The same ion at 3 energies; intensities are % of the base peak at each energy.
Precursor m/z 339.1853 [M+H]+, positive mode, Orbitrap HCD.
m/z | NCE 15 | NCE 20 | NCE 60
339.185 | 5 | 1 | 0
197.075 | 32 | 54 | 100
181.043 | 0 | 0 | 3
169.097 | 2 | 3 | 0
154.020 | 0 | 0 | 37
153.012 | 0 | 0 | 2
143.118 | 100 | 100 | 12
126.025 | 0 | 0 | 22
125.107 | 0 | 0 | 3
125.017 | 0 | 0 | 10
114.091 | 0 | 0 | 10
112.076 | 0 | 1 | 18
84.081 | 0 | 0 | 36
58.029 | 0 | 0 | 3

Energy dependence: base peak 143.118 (C7H15N2O+) at low CE -> 197.075 (C9H13N2OS+) at high CE.
1. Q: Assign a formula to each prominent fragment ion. 197.075 C9H13N2OS+; 154.020 C6H6N2OS+; 143.118 C7H15N2O+; 126.025 C5H6N2S+; 114.091 C6H12NO+; 112.076 C6H10NO+; 84.081 C5H10N+
2. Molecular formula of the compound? C16H26N4O2S
3. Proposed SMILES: N1(C(=O)Nc2sc(C)nc2CC(C)C)CCCC(C(=O)NC)C1
